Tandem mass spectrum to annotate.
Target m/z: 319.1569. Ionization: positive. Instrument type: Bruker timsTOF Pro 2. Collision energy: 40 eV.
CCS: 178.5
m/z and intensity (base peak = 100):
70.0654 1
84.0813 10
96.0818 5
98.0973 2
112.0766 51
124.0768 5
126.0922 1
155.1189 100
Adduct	[M+H]+
Neutral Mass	318.1492
Precursor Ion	C16H20FN4O2+
Fragments	155.1189 C8H15N2O+, 112.0766 C6H10NO+, 96.0818 C6H10N+, 84.0813 C5H10N+
Diagnostic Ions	84.0813 = tetrahydropyridinium (piperidine type)
Formula	C16H19FN4O2
Rdbe	9
Groups	amide; tertiary amine; benzene ring; piperidine; aryl fluoride
Smiles	C(c1nc(-c2ccc(F)cc2)no1)N1CCCC(C(=O)NC)C1
